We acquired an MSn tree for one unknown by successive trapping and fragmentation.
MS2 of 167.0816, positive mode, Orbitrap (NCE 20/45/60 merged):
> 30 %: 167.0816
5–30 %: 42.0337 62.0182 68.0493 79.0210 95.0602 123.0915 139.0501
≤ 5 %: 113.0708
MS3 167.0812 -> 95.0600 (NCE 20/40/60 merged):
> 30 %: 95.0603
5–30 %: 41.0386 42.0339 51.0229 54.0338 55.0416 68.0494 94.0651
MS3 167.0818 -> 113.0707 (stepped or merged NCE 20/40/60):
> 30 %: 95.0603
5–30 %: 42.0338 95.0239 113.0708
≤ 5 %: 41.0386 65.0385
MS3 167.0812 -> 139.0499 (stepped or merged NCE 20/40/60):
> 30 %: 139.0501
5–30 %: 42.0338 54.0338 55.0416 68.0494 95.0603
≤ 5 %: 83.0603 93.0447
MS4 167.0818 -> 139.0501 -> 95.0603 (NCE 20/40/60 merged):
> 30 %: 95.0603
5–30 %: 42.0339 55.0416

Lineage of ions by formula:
C8H11N2O2+ -(C3H4O2)-> C5H7N2+
C8H11N2O2+ -(C3H2O)-> C5H9N2O+
C8H11N2O2+ -(C2H4)-> C6H7N2O2+ -(CO2)-> C5H7N2+
- Precursor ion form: [M+H]+
- State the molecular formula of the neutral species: C8H10N2O2
- Resolved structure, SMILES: Cn1nc2c(c1C(=O)O)CCC2
